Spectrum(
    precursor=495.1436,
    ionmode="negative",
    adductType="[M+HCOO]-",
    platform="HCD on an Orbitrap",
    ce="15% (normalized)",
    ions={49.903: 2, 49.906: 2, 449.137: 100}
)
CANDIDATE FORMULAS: C14H29ClF2N6O2S2 (+0.9 ppm), C24H23ClN4O3 (-1.0 ppm), C19H31ClF4OS2 (+2.9 ppm), C17H28ClN4O6P (+4.2 ppm), C22H22ClF3N4O (+4.4 ppm); 136 CHNOPSFCl formulas within 5 ppm
FORMULA: C24H23ClN4O3
FRAGMENTS: 449.137 C24H22ClN4O3-
NEUTRAL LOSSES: CH2O2 (formic acid from the adduct) to 449.137
NAME: HhAntag
SMILES: COc1cc(OC)cc(C(=O)Nc2ccc(Cl)c(-c3nc4ccc(N(C)C)cc4[nH]3)c2)c1
